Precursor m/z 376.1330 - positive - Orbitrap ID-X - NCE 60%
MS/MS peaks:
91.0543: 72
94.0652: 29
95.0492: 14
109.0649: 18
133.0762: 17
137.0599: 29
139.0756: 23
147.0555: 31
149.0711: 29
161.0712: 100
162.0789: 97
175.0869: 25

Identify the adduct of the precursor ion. [M+H]+
Exact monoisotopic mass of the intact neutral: 375.1253
Elemental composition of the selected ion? C18H22N3O4S+
Peak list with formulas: 175.0869 C10H11N2O+; 162.0789 C9H10N2O+; 161.0712 C9H9N2O+; 149.0711 C8H9N2O+; 147.0555 C8H7N2O+; 109.0649 C7H9O+; 94.0652 C6H8N+; 91.0543 C7H7+
Give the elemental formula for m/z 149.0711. C8H9N2O+
What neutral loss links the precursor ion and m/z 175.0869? C8H11NO3S
Identify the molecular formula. C18H21N3O4S
What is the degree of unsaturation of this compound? 10
Functional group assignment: methoxy, sulfonamide, benzene ring, furan, imidazole
Best-matching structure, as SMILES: COc1ccc(S(=O)(=O)NCCc2nc(-c3ccco3)cn2C)c(C)c1
